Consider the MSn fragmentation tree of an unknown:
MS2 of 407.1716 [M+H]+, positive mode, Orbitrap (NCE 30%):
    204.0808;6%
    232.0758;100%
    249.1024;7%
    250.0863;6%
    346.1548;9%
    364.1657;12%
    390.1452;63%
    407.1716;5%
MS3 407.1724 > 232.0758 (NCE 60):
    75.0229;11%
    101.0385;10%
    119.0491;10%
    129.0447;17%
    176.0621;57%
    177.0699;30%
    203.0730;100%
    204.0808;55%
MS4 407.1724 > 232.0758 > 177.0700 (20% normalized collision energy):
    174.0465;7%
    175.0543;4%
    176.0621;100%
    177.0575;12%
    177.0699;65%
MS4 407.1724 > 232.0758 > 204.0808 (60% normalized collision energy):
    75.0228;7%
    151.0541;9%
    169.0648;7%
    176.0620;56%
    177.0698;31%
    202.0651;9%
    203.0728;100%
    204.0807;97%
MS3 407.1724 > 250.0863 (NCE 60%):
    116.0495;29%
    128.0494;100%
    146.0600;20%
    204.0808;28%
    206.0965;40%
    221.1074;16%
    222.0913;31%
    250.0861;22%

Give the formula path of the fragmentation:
C22H23N4O4+ -(C6H13N3O3)-> C16H10NO+ -(C2HNO)-> C14H9+
C22H23N4O4+ -(C6H13N3O3)-> C16H10NO+ -(CO)-> C15H10N+
{"formula": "C22H22N4O4", "smiles": "NC(=O)NCCCC(NC(=O)c1cc(-c2ccccc2)nc2ccccc12)C(=O)O", "name": "EiM08-12208"}
